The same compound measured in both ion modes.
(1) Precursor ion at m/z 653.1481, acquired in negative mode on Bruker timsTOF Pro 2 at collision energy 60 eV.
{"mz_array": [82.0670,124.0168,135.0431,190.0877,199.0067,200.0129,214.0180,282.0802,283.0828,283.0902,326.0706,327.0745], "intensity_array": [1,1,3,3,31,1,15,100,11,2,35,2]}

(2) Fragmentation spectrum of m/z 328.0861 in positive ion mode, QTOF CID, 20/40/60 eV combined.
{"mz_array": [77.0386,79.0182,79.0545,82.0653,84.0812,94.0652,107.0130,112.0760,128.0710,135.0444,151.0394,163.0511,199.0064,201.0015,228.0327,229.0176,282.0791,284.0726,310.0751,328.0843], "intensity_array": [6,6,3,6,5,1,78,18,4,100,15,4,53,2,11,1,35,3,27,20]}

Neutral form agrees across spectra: 327.0777 from 653.1481 as [2M-H]-, 327.0788 from 328.0861 as [M+H]+.
1. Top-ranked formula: C14H17NO6S
2. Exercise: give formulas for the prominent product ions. from the [M+H]+ precursor, 310.0751 C14H16NO5S+, 282.0791 C13H16NO4S+, 199.0064 C8H7O4S+, 135.0444 C8H7O2+, 107.0130 C6H3O2+
3. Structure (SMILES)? O=C(O)C1CCN(S(=O)(=O)c2ccc3c(c2)OCCO3)CC1
